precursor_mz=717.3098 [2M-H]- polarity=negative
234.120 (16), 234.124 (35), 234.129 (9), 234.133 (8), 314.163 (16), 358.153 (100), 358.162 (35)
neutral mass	359.1594
formula	C17H21N5O4
fragments	314.163 C16H20N5O2-, 234.124 C12H16N3O2-
smiles	CC1CN(c2ccc(C(=O)Nc3ccn(CC(=O)O)n3)cn2)CC(C)O1
name	2-{3-[6-(2,6-dimethylmorpholin-4-yl)pyridine-3-amido]-1H-pyrazol-1-yl}acetic acid
instrument	Bruker timsTOF Pro 2
collision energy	40 eV
ccs	262.6
